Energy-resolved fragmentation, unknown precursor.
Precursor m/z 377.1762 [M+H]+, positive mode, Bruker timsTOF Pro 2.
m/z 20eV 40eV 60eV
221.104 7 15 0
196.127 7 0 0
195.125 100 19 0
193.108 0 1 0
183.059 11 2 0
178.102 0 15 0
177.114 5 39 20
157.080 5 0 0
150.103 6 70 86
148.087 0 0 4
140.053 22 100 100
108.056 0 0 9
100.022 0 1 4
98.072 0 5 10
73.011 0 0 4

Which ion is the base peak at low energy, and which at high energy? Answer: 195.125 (C9H15N4O+) and 140.053 (C7H10NS+), respectively.
FRAGMENTS	221.104 C10H13N4O2+, 195.125 C9H15N4O+, 183.059 C8H11N2OS+, 177.114 C9H13N4+, 150.103 C8H12N3+, 140.053 C7H10NS+
FORMULA	C17H24N6O2S
SMILES	Cc1csc(C(C)(C)NC(=O)NC2CCCN(c3ccn(C)n3)C2=O)n1
